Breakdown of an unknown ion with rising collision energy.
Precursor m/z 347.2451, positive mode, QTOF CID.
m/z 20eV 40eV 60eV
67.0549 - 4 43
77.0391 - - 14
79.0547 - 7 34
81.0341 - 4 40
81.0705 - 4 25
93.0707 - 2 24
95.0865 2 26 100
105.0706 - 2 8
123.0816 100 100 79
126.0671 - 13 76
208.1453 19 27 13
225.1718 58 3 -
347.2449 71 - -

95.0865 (C7H11+) becomes the base peak at high energy, while 123.0816 (C8H11O+) holds that role at low energy.
Anyone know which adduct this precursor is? [M+H]+
Annotate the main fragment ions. 225.1718 C11H21N4O+; 208.1453 C11H18N3O+; 126.0671 C5H8N3O+; 123.0816 C8H11O+; 95.0865 C7H11+; 93.0707 C7H9+; 81.0705 C6H9+; 81.0341 C5H5O+
Formula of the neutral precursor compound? C19H30N4O2
Any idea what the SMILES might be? Cn1nc(CC2CCCCC2NC(=O)C=C2CCCCC2)n(C)c1=O
